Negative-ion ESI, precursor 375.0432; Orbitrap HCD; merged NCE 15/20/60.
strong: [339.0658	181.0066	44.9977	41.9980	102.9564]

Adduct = [M+Cl]-
Candidate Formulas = C14H22ClFO2S2 (+1.2 ppm), C15H12N6O2S (-1.3 ppm), C8H15ClFN8O2P (+2.9 ppm); 58 CHNOPSFCl formulas within 5 ppm
Formula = C15H12N6O2S
Precursor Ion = C15H12ClN6O2S-
Diagnostic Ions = 41.9980 = cyanate
Name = N-{[3-(1-methyl-1H-1,2,3-benzotriazol-6-yl)-1,2,4-oxadiazol-5-yl]methyl}thiophene-2-carboxamide
Smiles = Cn1nnc2ccc(-c3noc(CNC(=O)c4cccs4)n3)cc21
